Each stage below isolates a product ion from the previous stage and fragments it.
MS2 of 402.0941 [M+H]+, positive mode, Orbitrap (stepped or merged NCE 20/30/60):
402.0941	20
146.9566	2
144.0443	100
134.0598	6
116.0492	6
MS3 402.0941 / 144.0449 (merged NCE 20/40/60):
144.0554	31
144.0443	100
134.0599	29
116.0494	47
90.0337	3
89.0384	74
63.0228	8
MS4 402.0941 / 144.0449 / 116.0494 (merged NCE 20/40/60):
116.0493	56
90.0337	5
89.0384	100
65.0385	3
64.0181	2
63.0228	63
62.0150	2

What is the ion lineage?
C19H20N3O3S2+, minus C10H14N2O2S2 gives C9H6NO+, minus CO gives C8H6N+
Formula	C19H19N3O3S2
Smiles	O=C(c1ccc2cc[nH]c2c1)N1CC2CC1CC2NS(=O)(=O)c1cccs1
